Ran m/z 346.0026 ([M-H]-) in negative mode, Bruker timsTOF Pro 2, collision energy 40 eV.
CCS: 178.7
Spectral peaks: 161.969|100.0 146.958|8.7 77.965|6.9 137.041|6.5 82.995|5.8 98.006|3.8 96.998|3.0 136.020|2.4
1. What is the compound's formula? C13H11F2NO4S2
2. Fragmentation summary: 161.969 C4H4NO2S2-, 146.958 C4H3O2S2-, 137.041 C8H6FO-, 77.965 NO2S-
3. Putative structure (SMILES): O=C(O)CC(NS(=O)(=O)c1ccsc1)c1ccc(F)cc1F
4. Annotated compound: (3S)-3-(2,4-difluorophenyl)-3-(thiophene-3-sulfonamido)propanoic acid
